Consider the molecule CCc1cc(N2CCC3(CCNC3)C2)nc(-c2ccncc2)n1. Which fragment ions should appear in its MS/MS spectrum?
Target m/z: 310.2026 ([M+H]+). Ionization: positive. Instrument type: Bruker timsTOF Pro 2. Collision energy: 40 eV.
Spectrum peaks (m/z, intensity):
{"mass": [110.097, 186.103, 201.114, 213.114, 227.130, 253.144, 267.162, 281.177, 310.203],
 "RelativeIntensity": [92, 63, 97, 354, 25, 21, 223, 58, 999]}
CCS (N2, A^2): 186.2
